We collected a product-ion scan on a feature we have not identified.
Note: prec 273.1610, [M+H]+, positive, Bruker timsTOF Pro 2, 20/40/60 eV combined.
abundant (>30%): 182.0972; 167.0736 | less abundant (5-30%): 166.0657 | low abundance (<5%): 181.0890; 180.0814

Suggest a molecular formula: C16H20N2O2. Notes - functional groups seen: alcohol, secondary amine, benzene ring, pyridine. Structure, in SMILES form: Cc1ccc(C(NCC(O)CO)c2ccccn2)cc1.
